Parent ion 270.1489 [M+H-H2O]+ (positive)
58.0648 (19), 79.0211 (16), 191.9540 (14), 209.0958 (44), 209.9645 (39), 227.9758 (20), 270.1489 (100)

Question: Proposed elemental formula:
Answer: C17H21NO3
Question: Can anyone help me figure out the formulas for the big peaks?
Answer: 209.0958 C15H13O+; 58.0648 C3H8N+
Question: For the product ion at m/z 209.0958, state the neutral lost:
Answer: C2H7NO
Question: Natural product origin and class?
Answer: Alkaloids > Tyrosine alkaloids > Amarylidaceae alkaloids
Question: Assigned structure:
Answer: COc1ccc2c3c1OC1CC(O)C=CC31CCN(C)C2
Question: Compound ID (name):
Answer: Epigalantamine
Question: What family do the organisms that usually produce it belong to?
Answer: Amaryllidaceae
Question: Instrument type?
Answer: Orbitrap ID-X
Question: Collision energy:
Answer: NCE 20
